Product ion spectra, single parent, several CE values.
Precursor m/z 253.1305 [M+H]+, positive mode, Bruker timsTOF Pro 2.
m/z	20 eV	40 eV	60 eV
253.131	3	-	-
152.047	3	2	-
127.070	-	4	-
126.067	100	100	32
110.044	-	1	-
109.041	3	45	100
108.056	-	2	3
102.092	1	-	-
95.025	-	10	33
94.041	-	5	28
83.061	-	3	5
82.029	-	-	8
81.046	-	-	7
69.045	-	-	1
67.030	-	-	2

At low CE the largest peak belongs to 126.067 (C5H8N3O+); by high CE, 109.041 (C5H5N2O+) is largest.
- Write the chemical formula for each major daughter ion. 126.067 C5H8N3O+, 109.041 C5H5N2O+, 95.025 C4H3N2O+, 94.041 C4H4N3+
- Assigned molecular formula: C11H16N4O3
- Output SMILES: COc1nccc(NC(=O)NC2(CO)CCC2)n1
- What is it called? 3-[1-(hydroxymethyl)cyclobutyl]-1-(2-methoxypyrimidin-4-yl)urea
